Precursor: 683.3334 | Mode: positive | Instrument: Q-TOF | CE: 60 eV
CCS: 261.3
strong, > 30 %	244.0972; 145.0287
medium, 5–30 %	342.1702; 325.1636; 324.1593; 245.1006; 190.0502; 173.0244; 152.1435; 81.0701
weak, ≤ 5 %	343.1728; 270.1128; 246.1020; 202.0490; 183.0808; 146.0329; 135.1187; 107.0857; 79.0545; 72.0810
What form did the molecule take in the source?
[2M+H]+
Molecular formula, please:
C20H23NO4
Assigned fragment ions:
342.1702 C20H24NO4+; 324.1593 C20H22NO3+; 244.0972 C14H14NO3+; 190.0502 C10H8NO3+; 173.0244 C10H5O3+; 152.1435 C10H18N+; 145.0287 C9H5O2+; 81.0701 C6H9+
Structure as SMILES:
O=C(c1cc2ccccc2c(=O)o1)N1CC(C)(C)OC2(CCCC2)C1
Which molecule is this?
3-{7,7-dimethyl-6-oxa-9-azaspiro[4.5]decane-9-carbonyl}-1H-isochromen-1-one
